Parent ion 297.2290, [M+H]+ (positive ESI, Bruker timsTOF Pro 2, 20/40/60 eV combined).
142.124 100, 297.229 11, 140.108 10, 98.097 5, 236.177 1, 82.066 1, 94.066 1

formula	C15H28N4O2
fragments	142.124 C8H16NO+; 140.108 C8H14NO+; 98.097 C6H12N+
smiles	CC(C)c1nc(CN(C)CC2CCN(CCO)CC2)no1
